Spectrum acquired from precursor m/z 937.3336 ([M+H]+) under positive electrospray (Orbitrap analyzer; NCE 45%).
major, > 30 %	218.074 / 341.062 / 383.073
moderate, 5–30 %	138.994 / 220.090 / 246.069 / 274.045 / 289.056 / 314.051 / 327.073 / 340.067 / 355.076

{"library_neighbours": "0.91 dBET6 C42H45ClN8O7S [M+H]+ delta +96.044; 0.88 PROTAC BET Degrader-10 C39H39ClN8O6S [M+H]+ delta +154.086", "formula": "C48H54Cl2N10O2S2", "fragments": "383.073 C19H16ClN4OS+; 341.062 C17H14ClN4S+; 314.051 C16H13ClN3S+", "class": "Thienodiazepines", "groups": "amide; benzene ring; thiophene; aryl chloride; long alkyl chain", "smiles": "Cc1sc2c(c1C)C(c1ccc(Cl)cc1)=NC(CC(=O)NCCCCCCCCCCNC(=O)CC1N=C(c3ccc(Cl)cc3)c3c(sc(C)c3C)-n3c(C)nnc31)c1nnc(C)n1-2"}
